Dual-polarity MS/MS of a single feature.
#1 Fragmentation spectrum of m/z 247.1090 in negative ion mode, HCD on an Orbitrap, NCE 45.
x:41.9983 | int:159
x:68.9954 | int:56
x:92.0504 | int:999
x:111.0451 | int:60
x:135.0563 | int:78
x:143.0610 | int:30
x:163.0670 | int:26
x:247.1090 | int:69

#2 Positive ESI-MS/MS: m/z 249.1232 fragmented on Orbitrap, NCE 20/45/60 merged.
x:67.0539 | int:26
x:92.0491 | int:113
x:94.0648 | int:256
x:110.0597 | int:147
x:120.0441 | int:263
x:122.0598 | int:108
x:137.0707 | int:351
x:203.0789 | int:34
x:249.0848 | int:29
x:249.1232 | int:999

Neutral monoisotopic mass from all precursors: 248.1163 from 247.1090 as [M-H]-; 248.1159 from 249.1232 as [M+H]+.
{"formula": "C13H16N2O3", "fragments": "from the [M+H]+ precursor, 137.0707 C7H9N2O+; 120.0441 C7H6NO+; 110.0597 C6H8NO+; 94.0648 C6H8N+; 92.0491 C6H6N+", "smiles": "C(=O)(O)C1CCC(NC(=O)c2ccc(C)nc2)C1"}
